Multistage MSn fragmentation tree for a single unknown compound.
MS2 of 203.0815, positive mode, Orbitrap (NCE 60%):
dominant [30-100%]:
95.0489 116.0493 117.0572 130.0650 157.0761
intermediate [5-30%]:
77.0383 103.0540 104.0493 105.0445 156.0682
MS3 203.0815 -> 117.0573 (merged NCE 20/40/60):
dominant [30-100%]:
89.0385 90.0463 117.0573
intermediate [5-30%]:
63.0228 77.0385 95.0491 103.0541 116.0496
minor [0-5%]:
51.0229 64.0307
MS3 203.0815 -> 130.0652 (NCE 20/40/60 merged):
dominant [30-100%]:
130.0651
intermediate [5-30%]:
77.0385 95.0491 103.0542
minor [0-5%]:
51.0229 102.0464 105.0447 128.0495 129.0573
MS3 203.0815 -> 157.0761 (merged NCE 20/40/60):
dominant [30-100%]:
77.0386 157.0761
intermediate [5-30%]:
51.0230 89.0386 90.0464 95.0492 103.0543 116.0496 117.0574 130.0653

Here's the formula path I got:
C11H11N2O2+ -(CH2O2)-> C10H9N2+
State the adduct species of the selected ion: [M+H]+
Provide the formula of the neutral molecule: C11H10N2O2
Write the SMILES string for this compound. O=C(O)Cc1ccn(-c2ccccc2)n1
